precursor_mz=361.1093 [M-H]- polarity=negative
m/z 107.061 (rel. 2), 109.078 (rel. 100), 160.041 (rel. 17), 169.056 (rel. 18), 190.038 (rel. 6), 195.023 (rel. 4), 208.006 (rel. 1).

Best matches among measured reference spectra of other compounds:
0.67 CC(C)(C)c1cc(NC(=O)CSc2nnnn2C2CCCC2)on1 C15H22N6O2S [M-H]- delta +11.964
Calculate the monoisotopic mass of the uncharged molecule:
362.1161
Formula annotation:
C15H18N6O3S
Give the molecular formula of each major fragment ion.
195.023 C8H7N2O2S-, 169.056 C6H9N4S-, 160.041 C9H6NO2-, 109.078 C6H9N2-
Output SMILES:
n1nc(SCC(=O)Nc2ccc(C)c([N+](=O)[O-])c2)n(C2CCCC2)n1
Instrument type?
Bruker timsTOF Pro 2
Collision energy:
40 eV
CCS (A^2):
182.6
